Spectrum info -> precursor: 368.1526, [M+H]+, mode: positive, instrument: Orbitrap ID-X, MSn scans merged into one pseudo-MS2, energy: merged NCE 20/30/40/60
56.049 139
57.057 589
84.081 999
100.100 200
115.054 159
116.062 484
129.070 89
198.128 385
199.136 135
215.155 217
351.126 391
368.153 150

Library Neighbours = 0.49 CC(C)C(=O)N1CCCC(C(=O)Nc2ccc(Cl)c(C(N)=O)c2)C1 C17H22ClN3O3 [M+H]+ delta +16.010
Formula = C21H22ClN3O
Neutral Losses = H3N (ammonia) to 351.126
Diagnostic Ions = 84.081 = tetrahydropyridinium (piperidine type)
Smiles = N#Cc1ccc(OC2c3ccccc3CC2N2CCCC(N)C2)c(Cl)c1
